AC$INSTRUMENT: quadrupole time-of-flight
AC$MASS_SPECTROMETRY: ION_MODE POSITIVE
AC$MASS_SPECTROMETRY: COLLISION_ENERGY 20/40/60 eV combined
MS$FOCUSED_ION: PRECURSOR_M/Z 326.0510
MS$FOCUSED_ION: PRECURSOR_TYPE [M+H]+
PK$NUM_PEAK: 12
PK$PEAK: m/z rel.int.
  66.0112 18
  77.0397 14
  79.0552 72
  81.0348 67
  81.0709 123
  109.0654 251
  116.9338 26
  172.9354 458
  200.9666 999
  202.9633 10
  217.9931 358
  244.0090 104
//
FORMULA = C13H16BrN3O2
SMILES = CCn1cc(Br)c(C(=O)NC(C)Cc2ccco2)n1
